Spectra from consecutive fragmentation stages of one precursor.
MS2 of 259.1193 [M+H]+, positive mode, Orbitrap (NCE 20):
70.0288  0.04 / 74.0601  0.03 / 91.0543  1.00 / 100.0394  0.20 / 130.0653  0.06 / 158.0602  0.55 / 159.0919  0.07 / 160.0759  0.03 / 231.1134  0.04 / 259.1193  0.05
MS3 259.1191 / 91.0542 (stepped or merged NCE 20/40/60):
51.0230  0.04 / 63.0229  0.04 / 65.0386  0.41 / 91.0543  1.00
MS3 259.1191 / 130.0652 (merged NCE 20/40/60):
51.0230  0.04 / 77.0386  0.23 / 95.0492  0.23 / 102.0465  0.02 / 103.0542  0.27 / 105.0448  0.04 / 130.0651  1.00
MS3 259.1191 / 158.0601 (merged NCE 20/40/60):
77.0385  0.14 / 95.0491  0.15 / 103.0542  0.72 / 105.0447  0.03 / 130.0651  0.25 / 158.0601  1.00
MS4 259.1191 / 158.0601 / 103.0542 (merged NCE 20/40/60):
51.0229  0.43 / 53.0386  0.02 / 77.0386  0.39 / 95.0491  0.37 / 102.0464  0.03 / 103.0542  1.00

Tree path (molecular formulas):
C13H15N4O2+, minus C6H8N4O2 gives C7H7+
Which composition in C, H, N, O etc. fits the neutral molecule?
C13H14N4O2
Structure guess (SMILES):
c1(C(=O)N2CC(O)C2)cn(Cc2ccccc2)nn1
